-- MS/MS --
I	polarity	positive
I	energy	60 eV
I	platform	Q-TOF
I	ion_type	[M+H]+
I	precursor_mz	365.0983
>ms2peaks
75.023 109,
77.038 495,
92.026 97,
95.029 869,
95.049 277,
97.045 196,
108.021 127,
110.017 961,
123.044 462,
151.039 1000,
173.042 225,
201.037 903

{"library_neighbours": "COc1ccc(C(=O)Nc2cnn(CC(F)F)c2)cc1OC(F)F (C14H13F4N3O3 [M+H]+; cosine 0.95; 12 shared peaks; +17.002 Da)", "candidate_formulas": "C14H18F2N2O5S (+1.6 ppm), C17H15ClF2N4O (+2.1 ppm), C10H23ClFN4O3PS (+2.5 ppm), C9H19ClF2N6O3S (+3.9 ppm); 138 CHNOPSFCl formulas within 10 ppm", "formula": "C14H18F2N2O5S", "diagnostic_ions": "77.038 = phenyl", "smiles": "COc1ccc(C(=O)N2CCN(S(C)(=O)=O)CC2)cc1OC(F)F"}
